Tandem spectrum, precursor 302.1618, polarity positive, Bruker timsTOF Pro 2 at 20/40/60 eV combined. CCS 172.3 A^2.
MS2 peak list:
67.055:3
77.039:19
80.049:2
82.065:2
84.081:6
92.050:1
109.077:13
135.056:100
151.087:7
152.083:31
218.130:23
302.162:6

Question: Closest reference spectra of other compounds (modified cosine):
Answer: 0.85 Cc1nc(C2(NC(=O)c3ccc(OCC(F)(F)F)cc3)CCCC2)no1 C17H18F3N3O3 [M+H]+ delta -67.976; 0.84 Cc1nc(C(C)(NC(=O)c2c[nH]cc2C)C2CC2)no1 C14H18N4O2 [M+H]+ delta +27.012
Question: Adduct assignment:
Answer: [M+H]+
Question: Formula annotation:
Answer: C15H19N5O2
Question: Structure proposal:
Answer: Cc1nc(C2(NC(=O)c3cc(C4CC4)[nH]n3)CCCC2)no1
